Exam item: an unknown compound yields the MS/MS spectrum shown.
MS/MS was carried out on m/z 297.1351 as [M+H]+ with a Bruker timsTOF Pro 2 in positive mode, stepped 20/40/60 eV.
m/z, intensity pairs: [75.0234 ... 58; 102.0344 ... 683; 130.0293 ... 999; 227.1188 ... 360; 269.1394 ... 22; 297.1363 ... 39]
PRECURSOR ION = C16H17N4O2+
FRAGMENTS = 227.1188 C14H15N2O+; 130.0293 C8H4NO+; 102.0344 C7H4N+; 75.0234 C6H3+
FORMULA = C16H16N4O2
GROUPS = amide, nitrile, benzene ring
SMILES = N#Cc1ccc(C(=O)N2CCCCCC2c2ncon2)cc1
